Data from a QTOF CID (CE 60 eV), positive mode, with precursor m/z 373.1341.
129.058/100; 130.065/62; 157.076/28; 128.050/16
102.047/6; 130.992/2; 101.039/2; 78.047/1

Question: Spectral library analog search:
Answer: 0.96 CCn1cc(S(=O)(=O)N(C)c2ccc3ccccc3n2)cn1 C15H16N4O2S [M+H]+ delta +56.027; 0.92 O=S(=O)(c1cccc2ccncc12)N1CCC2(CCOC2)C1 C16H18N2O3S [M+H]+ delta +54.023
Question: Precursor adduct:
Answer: [M+H]+
Question: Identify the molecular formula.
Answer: C18H20N4O3S
Question: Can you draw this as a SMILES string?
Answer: CN(c1ccc2ccccc2n1)S(=O)(=O)c1cnn(C2CCOCC2)c1
